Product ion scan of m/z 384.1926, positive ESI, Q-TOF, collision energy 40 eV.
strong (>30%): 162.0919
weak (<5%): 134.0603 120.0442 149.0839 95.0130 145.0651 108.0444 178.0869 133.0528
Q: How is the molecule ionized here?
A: [M+H]+
Q: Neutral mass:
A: 383.1845
Q: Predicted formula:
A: C21H25N3O4
Q: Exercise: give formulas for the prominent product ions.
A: 162.0919 C10H12NO+, 134.0603 C8H8NO+, 120.0442 C7H6NO+
Q: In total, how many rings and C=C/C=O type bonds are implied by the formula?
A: 11
Q: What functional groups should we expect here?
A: amide; aniline nitrogen; benzene ring; piperidine; furan
Q: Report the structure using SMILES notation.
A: c1ccc2c(c1)OCC(C)N2CC(=O)NC1CCN(C(=O)c2ccco2)CC1
Q: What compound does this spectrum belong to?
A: N-[1-(furan-2-carbonyl)piperidin-4-yl]-2-(3-methyl-3,4-dihydro-2H-1,4-benzoxazin-4-yl)acetamide
